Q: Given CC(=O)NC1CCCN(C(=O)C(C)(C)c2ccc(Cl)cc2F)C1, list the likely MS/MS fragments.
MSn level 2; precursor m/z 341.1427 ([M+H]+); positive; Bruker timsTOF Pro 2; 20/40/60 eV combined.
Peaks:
mz,intensity,formula
84.081,46,C5H10N+
107.029,3,
125.108,12,C7H13N2+
126.091,4,C7H12NO+
143.006,100,
143.118,20,C7H15N2O+
171.037,77,C9H9ClF+
282.106,3,C15H18ClFNO+
299.132,3,C15H21ClFN2O+
341.143,28,C17H23ClFN2O2+
